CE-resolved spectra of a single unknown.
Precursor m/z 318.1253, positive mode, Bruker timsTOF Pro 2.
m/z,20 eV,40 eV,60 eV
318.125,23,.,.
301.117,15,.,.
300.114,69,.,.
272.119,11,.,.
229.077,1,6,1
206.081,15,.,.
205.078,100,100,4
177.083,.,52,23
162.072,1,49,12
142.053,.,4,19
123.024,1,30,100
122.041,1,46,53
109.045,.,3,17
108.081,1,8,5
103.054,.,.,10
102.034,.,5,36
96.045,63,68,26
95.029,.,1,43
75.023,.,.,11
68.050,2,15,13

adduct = [M+H]+
fragments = 300.114 C16H15FN3O2+; 272.119 C15H15FN3O+; 205.078 C11H10FN2O+; 177.083 C10H10FN2+; 109.045 C7H6F+; 102.034 C7H4N+; 96.045 C5H6NO+; 95.029 C6H4F+
formula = C16H16FN3O3
smiles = C=CC(O)C(=O)N1CC(C)(c2nnc(-c3ccccc3F)o2)C1
